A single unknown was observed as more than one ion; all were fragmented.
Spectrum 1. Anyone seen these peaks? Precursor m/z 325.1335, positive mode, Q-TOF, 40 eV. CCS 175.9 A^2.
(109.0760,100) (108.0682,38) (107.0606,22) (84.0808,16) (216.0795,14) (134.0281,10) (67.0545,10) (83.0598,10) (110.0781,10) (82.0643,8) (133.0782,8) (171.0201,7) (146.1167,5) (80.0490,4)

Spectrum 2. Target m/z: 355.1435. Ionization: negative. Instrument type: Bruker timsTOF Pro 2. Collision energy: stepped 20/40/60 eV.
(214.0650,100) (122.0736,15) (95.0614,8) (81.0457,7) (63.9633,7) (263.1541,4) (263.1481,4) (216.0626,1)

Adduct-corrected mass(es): 356.1524 from 325.1335 as [M+H-CH3OH]+; 356.1508 from 355.1435 as [M-H]-.
Which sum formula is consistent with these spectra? C15H24N4O4S
Main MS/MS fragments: from the [M+H-CH3OH]+ precursor, 216.0795 C8H14N3O2S+; 109.0760 C6H9N2+; 108.0682 C6H8N2+; 107.0606 C6H7N2+; 84.0808 C5H10N+
Which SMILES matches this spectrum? COC1(CNC(=O)N2CCS(=O)(=O)CC2c2cnn(C)c2)CCC1
